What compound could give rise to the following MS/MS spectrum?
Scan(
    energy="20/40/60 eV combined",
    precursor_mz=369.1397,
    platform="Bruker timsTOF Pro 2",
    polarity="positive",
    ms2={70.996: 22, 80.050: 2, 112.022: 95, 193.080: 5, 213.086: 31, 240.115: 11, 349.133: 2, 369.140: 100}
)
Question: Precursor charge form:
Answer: [M+H]+
Question: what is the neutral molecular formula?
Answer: C16H21FN4O3S
Question: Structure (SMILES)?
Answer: COc1cc(C(=O)N(C)CC2CC(F)CN2Cc2csc(C)n2)on1
